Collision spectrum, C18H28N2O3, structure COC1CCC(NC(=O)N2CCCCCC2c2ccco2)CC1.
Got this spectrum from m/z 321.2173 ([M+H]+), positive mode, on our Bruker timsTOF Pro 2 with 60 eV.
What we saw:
Peak m/z,Rel. Int. (%),Annotation
67.0549,5,C5H7+
70.0655,8,C4H8N+
77.0386,36,C6H5+
79.0543,55,C6H7+
81.0336,99,C5H5O+
81.0701,58,C6H9+
84.0812,3,C5H10N+
91.0544,23,C7H7+
93.0699,10,C7H9+
95.0489,5,C6H7O+
96.0809,3,C6H10N+
98.0966,100,C6H12N+
103.0548,5,C8H7+
105.0700,5,C8H9+
107.0492,10,C7H7O+
